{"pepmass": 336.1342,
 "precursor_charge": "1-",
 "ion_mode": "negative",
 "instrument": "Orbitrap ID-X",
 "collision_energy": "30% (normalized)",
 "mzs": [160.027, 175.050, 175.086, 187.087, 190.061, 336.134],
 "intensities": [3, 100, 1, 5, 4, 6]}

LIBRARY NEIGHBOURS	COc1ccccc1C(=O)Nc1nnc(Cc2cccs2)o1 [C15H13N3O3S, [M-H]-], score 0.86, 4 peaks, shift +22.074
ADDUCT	[M-H]-
FORMULA	C19H19N3O3
FRAGMENTS	190.061 C9H8N3O2-; 187.087 C11H11N2O-
SMILES	COc1ccc(C(=O)Nc2nnc(Cc3ccc(C)cc3C)o2)cc1
